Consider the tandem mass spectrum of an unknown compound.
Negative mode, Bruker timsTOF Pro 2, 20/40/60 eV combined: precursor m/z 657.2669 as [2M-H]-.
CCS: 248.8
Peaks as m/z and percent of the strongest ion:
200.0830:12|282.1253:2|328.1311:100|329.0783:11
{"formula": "C17H19N3O4", "smiles": "O=C(c1ccc(Cn2cccn2)cc1)N1CCC(O)(C(=O)O)CC1"}
